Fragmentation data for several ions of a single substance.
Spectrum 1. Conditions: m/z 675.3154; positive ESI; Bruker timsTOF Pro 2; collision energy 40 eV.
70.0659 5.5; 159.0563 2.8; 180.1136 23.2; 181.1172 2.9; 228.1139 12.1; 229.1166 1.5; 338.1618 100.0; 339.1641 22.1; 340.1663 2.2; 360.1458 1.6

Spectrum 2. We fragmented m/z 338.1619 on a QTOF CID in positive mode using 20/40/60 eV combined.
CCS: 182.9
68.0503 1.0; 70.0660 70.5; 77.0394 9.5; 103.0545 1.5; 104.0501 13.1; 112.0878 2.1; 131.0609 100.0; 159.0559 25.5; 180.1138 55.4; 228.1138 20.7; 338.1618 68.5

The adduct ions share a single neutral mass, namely 337.1541 from 675.3154 as [2M+H]+, 337.1546 from 338.1619 as [M+H]+.
Deduce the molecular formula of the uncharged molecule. C18H19N5O2. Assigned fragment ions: from the [M+H]+ precursor, 228.1138 C13H14N3O+, 180.1138 C9H14N3O+, 159.0559 C9H7N2O+, 131.0609 C8H7N2+, 70.0660 C4H8N+. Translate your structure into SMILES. O=C(Cc1n[nH]c2ccccc12)N1CCCC1c1noc(C2CC2)n1.
